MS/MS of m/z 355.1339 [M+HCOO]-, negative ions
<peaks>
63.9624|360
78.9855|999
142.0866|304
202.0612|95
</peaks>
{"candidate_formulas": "C15H22N2O3S (+1.9 ppm), C14H25Cl2FN2 (-7.0 ppm), C10H20F2N6OS (-9.8 ppm); 37 CHNOPSFCl formulas within 10 ppm", "formula": "C15H22N2O3S", "fragments": "78.9855 CH3O2S-; 63.9624 O2S-", "smiles": "CC(C(=O)NCCN1CCS(=O)(=O)CC1)c1ccccc1", "instrument": "Bruker timsTOF Pro 2", "collision_energy": "60 eV", "ccs": "178.3"}
